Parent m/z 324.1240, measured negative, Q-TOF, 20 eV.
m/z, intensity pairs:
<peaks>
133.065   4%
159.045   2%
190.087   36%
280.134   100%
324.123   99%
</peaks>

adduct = [M-H]-
formula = C19H19NO4
fragments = 280.134 C18H18NO2-, 190.087 C11H12NO2-, 133.065 C9H9O-
smiles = CN(Cc1ccc(C(=O)O)cc1)C(=O)C1CCOc2ccccc21
